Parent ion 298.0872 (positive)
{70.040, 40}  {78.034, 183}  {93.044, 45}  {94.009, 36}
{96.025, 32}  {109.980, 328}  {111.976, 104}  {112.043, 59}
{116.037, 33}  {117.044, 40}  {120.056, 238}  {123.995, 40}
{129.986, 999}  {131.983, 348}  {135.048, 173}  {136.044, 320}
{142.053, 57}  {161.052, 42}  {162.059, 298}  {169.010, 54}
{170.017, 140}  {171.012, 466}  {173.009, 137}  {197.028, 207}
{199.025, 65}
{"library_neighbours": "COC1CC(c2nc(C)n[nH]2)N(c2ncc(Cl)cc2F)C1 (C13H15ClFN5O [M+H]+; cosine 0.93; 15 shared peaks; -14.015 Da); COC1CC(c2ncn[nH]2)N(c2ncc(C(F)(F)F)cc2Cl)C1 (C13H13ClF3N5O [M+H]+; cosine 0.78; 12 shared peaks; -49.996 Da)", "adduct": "[M+H]+", "formula": "C12H13ClFN5O", "fragments": "171.012 C7H5ClFN2+, 129.986 C5H2ClFN+, 109.980 C5HClN+", "smiles": "COC1CC(c2ncn[nH]2)N(c2ncc(Cl)cc2F)C1", "instrument": "Bruker timsTOF Pro 2", "collision_energy": "60 eV", "ccs": "160.3"}
